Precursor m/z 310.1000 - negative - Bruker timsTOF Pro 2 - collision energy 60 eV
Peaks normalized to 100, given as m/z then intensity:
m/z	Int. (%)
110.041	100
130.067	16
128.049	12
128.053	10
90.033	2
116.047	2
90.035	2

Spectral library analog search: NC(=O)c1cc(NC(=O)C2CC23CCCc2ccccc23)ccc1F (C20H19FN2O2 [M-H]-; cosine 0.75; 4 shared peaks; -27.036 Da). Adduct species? [M-H]-. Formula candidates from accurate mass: C10H19F5NO2P (-0.3 ppm), C17H14FN3O2 (+0.9 ppm), C9H21N5O3S2 (-4.2 ppm), C13H10FN9 (+9.5 ppm); 39 CHNOPSFCl formulas within 10 ppm. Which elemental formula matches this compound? C17H14FN3O2. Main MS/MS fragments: 130.067 C9H8N-; 128.049 C9H6N-; 110.041 C6H5FN-. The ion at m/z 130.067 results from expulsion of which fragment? C8H5FN2O2. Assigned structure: NC(=O)c1cc(NC(=O)Cc2c[nH]c3ccccc23)ccc1F.
